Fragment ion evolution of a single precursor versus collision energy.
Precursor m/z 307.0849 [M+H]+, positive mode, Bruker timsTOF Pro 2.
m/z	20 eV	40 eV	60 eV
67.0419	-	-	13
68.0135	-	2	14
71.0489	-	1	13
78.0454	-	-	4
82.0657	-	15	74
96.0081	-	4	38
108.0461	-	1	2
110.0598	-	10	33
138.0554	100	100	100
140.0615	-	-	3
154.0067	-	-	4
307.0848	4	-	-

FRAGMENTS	138.0554 C7H8NO2+; 110.0598 C6H8NO+; 96.0081 C4H2NO2+; 82.0657 C5H8N+; 68.0135 C3H2NO+; 67.0419 C4H5N+
FORMULA	C15H15ClN2O3
NAME	8-chloro-4-[5-(propan-2-yl)-1,3-oxazole-4-carbonyl]-3,4-dihydro-2H-1,4-benzoxazine
SMILES	CC(C)c1ocnc1C(=O)N1CCOc2c(Cl)cccc21
